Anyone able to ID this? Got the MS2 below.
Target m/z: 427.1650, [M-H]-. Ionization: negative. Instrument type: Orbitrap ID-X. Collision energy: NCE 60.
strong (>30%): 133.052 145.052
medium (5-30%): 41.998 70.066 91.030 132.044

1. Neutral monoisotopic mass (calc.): 428.1728
2. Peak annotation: 145.052 C7H5N4-; 133.052 C6H5N4-; 132.044 C6H4N4-; 70.066 C4H8N-; 41.998 CNO-
3. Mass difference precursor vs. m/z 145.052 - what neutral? C14H19ClN2O2
4. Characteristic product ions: 41.998 = cyanate
5. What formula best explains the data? C21H25ClN6O2
6. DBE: 12
7. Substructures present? amide; alcohol; primary amine; benzene ring; piperidine; pyrimidine; aryl chloride
8. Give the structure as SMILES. NC1(C(=O)NC(CCO)c2ccc(Cl)cc2)CCN(c2ncnc3[nH]ccc23)CC1
9. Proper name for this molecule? capivasertib
